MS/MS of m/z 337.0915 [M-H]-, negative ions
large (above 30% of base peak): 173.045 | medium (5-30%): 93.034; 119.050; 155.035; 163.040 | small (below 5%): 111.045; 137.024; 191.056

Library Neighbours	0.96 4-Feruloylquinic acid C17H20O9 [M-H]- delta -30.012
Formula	C16H18O8
Np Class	Shikimates and Phenylpropanoids / Phenylpropanoids (C6-C3) / Cinnamic acids and derivatives
Smiles	OC1CC(O)(C(=O)O)CC(O)C1OC(=O)C=Cc1ccc(O)cc1
Name	4-p-Coumaroylquinic acid
Instrument	Orbitrap ID-X
Collision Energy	NCE 30%
